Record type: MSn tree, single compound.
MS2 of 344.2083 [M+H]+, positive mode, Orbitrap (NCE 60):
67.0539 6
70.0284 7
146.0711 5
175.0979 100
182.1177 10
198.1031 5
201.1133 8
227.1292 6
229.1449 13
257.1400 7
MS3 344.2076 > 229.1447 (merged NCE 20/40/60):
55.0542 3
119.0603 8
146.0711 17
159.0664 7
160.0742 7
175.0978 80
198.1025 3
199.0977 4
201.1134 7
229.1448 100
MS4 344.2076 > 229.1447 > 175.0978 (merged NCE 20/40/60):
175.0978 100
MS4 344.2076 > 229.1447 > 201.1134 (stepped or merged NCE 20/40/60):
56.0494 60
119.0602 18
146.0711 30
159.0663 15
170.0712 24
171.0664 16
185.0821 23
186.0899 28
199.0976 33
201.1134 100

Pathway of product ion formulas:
C18H26N5O2+ -(C5H9NO2)-> C13H17N4+ -(C4H6)-> C9H11N4+
C18H26N5O2+ -(C5H9NO2)-> C13H17N4+ -(C2H4)-> C11H13N4+
- Molecular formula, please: C18H25N5O2
- Write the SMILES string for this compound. CCc1c[nH]c2ncnc(N3CCC(C(=O)N4CCOCC4)CC3)c12
